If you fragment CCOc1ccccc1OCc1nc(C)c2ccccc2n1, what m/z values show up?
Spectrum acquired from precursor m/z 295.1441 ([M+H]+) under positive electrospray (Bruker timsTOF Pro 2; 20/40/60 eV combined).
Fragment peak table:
**+++ over 30%** 158.0848 295.1450
**++ 5 to 30%** 143.0610 116.0500 117.0577 266.1057 157.0767 249.1029 118.0652 91.0547
**+ up to 5%** 89.0393 77.0393 130.0657 209.1081 102.0344 221.1081
CCS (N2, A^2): 166.0
